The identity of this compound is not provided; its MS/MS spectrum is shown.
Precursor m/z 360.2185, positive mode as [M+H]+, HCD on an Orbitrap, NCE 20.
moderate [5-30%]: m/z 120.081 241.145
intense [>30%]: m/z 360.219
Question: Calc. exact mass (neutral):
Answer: 359.2110
Question: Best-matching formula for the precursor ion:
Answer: C22H26N5+
Question: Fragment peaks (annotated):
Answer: 241.145 C14H17N4+, 120.081 C8H10N+
Question: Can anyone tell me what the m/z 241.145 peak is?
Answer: C14H17N4+
Question: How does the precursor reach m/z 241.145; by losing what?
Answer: C8H9N
Question: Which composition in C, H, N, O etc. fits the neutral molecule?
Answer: C22H25N5
Question: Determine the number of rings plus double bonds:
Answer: 13
Question: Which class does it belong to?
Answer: Organoheterocyclic compounds > Quinolines and derivatives > Imidazoquinolines
Question: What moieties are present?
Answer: primary amine, benzene ring, pyridine, imidazole
Question: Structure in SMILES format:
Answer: c1(Cn2c(CCCC)nc3c(N)nc4ccccc4c32)ccc(CN)cc1
Question: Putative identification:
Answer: TLR7/8 agonist 1
